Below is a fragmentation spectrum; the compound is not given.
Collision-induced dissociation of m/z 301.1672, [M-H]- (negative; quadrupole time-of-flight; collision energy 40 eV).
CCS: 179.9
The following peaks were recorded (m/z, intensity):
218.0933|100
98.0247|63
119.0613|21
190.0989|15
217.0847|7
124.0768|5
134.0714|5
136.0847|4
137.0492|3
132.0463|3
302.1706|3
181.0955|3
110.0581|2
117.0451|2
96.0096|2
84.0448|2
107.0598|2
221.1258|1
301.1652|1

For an [M-H]- ion, the uncharged species has mass 301.1672 + 1.0073 = 302.1745 Da.
Entry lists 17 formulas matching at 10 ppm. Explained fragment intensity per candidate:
C16H22N4O2 +0.7 ppm, 95%
C13H23FN4O3 -3.1 ppm, 95%
C14H27N2O3P -4.8 ppm, 94%
Rather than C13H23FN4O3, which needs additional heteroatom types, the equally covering C16H22N4O2 is selected (+0.7 ppm, RDBE 8).
Reading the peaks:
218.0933 C11H12N3O2-, loss of C5H9N
217.0847 C11H11N3O2-, loss of C5H10N
190.0989 C10H12N3O-, loss of C6H9NO
119.0613 C7H7N2-, loss of C9H14N2O2
98.0247 C4H4NO2-, loss of C12H17N3
Bond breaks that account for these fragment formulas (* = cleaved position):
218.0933 *C(=O)CC(*)C(=O)NC1CCc2nccn2C1
217.0847 *C(=O)CC(*)C(=O)NC1CCc2nccn2C1
119.0613 *C1CCc2nccn2C1
Assigned: 1-(cyclopropylmethyl)-N-{5H,6H,7H,8H-imidazo[1,2-a]pyridin-6-yl}-5-oxopyrrolidine-3-carboxamide / C16H22N4O2 / O=C(NC1CCc2nccn2C1)C1CC(=O)N(CC2CC2)C1
Note: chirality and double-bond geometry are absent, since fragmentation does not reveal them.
